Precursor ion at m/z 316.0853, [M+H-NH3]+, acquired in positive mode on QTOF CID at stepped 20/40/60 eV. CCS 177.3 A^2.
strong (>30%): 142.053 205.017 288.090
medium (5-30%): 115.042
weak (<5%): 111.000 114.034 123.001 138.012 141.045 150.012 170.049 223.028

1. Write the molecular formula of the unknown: C16H17ClN4O2
2. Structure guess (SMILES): NC(=O)C1(NC(=O)c2ccn(-c3ccccc3Cl)n2)CCCC1
